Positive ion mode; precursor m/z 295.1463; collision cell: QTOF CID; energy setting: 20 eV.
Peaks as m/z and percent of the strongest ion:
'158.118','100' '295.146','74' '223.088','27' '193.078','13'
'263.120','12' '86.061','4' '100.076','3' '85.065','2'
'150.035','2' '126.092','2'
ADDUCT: [M+H]+
FORMULA: C15H19FN2O3
SMILES: COCC1(C)CN(Cc2nc3cc(F)ccc3o2)CCO1
